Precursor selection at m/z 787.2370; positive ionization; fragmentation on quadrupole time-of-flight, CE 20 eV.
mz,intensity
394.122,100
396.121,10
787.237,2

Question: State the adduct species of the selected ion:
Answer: [2M+H]+
Question: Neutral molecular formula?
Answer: C21H19N3O3S
